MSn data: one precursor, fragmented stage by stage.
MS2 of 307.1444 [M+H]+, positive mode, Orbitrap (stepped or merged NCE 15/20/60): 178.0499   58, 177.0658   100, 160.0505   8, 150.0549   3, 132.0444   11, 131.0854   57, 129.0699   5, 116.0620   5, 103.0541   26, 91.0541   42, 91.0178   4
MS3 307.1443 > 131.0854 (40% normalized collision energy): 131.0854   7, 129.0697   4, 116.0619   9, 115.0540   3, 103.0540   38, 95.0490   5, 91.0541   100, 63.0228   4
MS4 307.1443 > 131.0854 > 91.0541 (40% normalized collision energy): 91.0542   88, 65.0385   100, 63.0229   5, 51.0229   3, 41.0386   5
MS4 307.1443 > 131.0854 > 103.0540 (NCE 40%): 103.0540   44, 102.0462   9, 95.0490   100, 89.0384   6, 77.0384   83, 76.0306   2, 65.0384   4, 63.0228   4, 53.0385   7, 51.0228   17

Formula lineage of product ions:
C19H19N2O2+ -(C9H8N2O2)-> C10H11+ -(C3H4)-> C7H7+
C19H19N2O2+ -(C9H8N2O2)-> C10H11+ -(C2H4)-> C8H7+
FORMULA	C19H18N2O2
SMILES	C1(NC(=O)c2cccc3oc(C)nc23)(c2ccccc2)CCC1
